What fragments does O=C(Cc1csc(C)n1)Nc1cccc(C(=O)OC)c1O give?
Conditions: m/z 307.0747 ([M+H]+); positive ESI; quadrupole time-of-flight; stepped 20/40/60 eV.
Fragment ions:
70.9950(34%)|108.0447(12%) C6H6NO+|112.0219(100%) C5H6NS+|136.0399(46%) C7H6NO2+|140.0171(76%) C6H6NOS+|275.0492(71%) C13H11N2O3S+|289.0648(18%) C14H13N2O3S+|307.0751(16%) C14H15N2O4S+
Ion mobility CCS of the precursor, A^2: 171.9
